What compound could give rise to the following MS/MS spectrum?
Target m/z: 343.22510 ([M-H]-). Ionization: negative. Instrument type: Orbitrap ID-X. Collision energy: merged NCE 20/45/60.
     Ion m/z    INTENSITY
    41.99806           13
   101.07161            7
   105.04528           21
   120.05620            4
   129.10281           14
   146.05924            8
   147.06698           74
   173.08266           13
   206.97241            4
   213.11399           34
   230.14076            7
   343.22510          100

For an [M-H]- ion, the uncharged species has mass 343.22510 + 1.0073 = 344.2324 Da.
Accurate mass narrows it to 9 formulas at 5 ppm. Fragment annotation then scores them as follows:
C18H28N6O -0.2 ppm, 98%
C23H30F2 +2.4 ppm, 0%
C13H28F4N6 +3.5 ppm, 4%
C15H29FN6O2 -3.6 ppm, 30%
C17H32N2O5 +3.6 ppm, 17%
On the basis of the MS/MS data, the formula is C18H28N6O (-0.2 ppm; 8 rings and double bonds).
What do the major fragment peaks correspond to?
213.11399 C12H13N4-, loss of C6H14N2O
173.08266 C9H9N4-, loss of C9H18N2O
147.06698 C7H7N4-, loss of C11H20N2O
129.10281 C6H13N2O-, loss of C12H14N4
105.04528 C6H5N2-, loss of C12H22N4O
Parts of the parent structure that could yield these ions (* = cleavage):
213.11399 *CC1CC(Nc2ncnc3cc(C)[nH]c23)C1
147.06698 *Nc1ncnc2cc(C)[nH]c12
129.10281 *NC(=O)CN(CC)CC
The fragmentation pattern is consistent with CCN(CC)CC(=O)NCC1CC(Nc2ncnc3cc(C)[nH]c23)C1, formula C18H28N6O.
